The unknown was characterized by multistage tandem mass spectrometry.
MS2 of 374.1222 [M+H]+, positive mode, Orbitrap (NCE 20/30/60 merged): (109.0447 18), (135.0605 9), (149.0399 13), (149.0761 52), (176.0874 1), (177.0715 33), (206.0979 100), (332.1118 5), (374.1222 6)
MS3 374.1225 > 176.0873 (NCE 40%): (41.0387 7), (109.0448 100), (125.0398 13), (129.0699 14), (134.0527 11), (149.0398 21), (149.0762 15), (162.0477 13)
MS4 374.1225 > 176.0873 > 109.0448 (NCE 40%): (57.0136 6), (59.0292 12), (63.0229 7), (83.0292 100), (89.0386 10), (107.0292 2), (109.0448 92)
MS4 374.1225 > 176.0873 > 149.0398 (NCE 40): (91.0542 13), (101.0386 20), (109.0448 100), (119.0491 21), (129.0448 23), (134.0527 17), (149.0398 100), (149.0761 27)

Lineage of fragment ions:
C20H21FNO3S+ -(C9H10O3S)-> C11H11FN+ -(C4H5N)-> C7H6F+
Formula	C20H20FNO3S
Class	Thienopyridines
Name	Prasugrel
Smiles	CC(=O)Oc1cc2c(s1)CCN(C(C(=O)C1CC1)c1ccccc1F)C2
